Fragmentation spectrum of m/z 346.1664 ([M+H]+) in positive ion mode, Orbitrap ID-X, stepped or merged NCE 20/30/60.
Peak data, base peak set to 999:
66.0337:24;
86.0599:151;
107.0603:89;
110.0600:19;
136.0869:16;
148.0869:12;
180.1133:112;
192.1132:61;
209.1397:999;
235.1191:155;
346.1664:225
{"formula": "C17H20FN5O2", "smiles": "Cc1cc(N2CCOCC2)nc(CNC(=O)Nc2ccccc2F)n1"}
